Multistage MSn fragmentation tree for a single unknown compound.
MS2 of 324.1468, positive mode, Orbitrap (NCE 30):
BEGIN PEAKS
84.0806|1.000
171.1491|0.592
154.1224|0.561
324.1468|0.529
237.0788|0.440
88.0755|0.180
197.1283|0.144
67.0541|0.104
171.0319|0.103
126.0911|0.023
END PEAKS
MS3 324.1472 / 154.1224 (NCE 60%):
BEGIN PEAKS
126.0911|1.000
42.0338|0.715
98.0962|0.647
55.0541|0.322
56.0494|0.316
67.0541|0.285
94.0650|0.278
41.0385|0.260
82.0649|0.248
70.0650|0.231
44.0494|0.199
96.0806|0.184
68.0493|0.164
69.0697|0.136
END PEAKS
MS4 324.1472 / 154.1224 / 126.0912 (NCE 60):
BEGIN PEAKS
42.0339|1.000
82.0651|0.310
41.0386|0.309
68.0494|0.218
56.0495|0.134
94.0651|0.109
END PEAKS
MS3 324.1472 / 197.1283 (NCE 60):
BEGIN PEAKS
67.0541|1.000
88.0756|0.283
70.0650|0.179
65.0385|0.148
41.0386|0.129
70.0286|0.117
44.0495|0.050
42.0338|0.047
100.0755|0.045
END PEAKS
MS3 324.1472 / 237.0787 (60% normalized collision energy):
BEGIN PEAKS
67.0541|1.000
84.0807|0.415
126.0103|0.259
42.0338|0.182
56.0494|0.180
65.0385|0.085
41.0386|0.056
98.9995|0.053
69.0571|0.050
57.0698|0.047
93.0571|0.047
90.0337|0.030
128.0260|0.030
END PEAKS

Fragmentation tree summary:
C16H23ClN3O2+, minus C7H7ClN2O gives C9H16NO+, minus C2H4 gives C7H12NO+
C16H23ClN3O2+, minus C6H6ClN gives C10H17N2O2+
C16H23ClN3O2+, minus C4H9NO gives C12H14ClN2O+
ADDUCT	[M+H]+
FORMULA	C16H22ClN3O2
SMILES	c1cccc(Cl)c1NC(=O)NCC1(N2CCOCC2)CCC1
